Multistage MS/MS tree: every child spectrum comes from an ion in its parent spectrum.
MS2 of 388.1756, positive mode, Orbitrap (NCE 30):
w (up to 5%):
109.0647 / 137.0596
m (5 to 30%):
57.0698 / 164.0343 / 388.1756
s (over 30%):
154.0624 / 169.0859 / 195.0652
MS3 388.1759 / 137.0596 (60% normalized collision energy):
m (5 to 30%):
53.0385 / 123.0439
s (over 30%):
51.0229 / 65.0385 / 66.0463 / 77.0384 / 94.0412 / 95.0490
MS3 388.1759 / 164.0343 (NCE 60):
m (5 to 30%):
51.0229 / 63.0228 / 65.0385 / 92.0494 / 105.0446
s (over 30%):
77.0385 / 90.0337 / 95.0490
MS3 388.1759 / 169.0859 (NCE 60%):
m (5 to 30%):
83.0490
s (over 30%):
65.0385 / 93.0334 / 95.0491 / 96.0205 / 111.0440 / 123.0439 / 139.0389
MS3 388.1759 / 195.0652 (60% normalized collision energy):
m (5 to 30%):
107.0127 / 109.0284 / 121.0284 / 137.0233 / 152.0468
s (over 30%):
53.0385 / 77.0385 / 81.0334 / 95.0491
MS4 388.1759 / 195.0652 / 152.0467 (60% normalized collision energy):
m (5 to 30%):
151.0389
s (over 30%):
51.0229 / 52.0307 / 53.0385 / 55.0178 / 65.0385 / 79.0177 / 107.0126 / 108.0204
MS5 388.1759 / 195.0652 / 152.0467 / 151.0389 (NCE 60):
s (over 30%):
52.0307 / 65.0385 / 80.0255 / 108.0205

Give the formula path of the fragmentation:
C21H26NO6+, minus C13H17NO4 gives C8H9O2+
C21H26NO6+, minus C13H20O3 gives C8H6NO3+
C21H26NO6+, minus C12H13NO3 gives C9H13O3+
C21H26NO6+, minus C11H15NO2 gives C10H11O4+, minus C2H3O gives C8H8O3+, minus H gives C8H7O3+
adduct	[M+H]+
formula	C21H25NO6
smiles	COc1cc(C(=O)Nc2ccc(C(=O)OCC(C)C)cc2)cc(OC)c1OC
